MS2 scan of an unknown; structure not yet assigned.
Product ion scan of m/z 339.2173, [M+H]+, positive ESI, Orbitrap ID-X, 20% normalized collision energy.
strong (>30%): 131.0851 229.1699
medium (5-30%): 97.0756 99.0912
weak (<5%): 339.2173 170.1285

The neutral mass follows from [M+H]+ as 339.2173 - 1.0073 = 338.2100 Da.
Elemental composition C20H26N4O (-1.9 ppm, RDBE 10), picked from 12 formulas within 5 ppm.
Fragment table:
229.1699 C15H21N2+, loss of C5H6N2O
131.0851 C10H11+, loss of C10H16N4O
99.0912 C5H11N2+, loss of C15H16N2O
97.0756 C5H9N2+, loss of C15H18N2O
Q: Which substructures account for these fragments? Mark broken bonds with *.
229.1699 *C1CN(CC(C)=Cc2ccccc2)CCN1C
131.0851 *CC(C)=Cc1ccccc1
99.0912 *C1CN(*)CCN1C
97.0756 *C1CN(*)CCN1C
Conclusion: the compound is CC(=Cc1ccccc1)CN1CCN(C)C(c2nc(C3CC3)no2)C1, formula C20H26N4O.
The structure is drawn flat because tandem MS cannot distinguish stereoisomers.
